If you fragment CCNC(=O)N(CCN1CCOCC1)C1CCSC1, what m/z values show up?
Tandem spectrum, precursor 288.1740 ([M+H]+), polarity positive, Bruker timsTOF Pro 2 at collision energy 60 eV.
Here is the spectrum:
strong (>30%): 87.027
medium (5-30%): 70.066 85.011 102.037 114.092
weak (<5%): 74.006 84.081
CCS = 168.0
